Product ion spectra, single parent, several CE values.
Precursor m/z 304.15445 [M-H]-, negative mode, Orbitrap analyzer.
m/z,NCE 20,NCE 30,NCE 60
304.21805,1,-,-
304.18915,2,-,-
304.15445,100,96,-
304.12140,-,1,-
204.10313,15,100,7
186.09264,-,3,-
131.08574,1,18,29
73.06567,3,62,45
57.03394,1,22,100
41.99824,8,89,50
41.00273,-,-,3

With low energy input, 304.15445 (C17H22NO4-) is the prominent product ion; with high energy input, 57.03394 (C3H5O-) is.
Give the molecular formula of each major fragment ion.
204.10313 C12H14NO2-; 73.06567 C4H9O-; 57.03394 C3H5O-; 41.99824 CNO-
Top-ranked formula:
C17H23NO4
Canonical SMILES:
Cc1ccc(C2CN(C(=O)OC(C)(C)C)CC2C(=O)O)cc1
